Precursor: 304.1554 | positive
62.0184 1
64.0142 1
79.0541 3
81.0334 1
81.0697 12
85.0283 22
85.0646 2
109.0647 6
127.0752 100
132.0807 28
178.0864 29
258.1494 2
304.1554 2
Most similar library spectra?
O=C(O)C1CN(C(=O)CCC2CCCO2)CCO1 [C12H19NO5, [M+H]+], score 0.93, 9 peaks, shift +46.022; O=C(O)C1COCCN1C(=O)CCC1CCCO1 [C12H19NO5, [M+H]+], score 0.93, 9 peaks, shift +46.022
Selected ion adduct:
[M+H]+
Write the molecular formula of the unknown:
C17H21NO4
Peak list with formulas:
178.0864 C10H12NO2+, 132.0807 C9H10N+, 127.0752 C7H11O2+, 109.0647 C7H9O+, 85.0283 C4H5O2+, 81.0697 C6H9+, 79.0541 C6H7+
Neutral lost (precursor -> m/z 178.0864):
C7H10O2
Proposed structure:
O=C(O)C1c2ccccc2CCN1C(=O)CCC1CCCO1
Instrument:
Orbitrap ID-X
Collision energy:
NCE 30%
